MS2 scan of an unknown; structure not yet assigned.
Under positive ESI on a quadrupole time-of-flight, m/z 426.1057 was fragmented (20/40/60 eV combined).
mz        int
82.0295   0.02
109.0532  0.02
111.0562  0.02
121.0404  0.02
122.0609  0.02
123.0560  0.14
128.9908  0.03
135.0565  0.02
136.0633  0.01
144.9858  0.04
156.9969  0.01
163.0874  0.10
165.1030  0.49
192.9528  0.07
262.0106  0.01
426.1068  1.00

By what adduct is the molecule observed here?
[M+H]+
Exact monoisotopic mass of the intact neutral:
425.0976
Composition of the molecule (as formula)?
C19H21ClFN3O3S
Any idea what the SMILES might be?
O=S(=O)(c1ccc(Cl)cc1F)N1CCC(Oc2cccnc2N2CCCC2)C1
